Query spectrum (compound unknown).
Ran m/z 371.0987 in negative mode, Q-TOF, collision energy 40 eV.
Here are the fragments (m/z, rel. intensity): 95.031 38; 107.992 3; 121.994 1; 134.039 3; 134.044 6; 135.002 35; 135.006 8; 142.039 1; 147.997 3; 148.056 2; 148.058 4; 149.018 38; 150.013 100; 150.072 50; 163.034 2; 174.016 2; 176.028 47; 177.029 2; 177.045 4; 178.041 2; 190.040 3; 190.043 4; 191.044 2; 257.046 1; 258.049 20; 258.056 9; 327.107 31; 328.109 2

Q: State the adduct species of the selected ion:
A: [M-H]-
Q: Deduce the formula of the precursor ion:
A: C18H16FN4O2S-
Q: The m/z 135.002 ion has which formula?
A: C6H3N2S-
Q: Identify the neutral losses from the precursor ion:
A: CO2 (carbon dioxide) to 327.107
Q: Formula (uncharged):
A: C18H17FN4O2S
Q: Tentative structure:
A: O=C(O)c1cc(F)ccc1CN1CCN(c2ncnc3sccc23)CC1
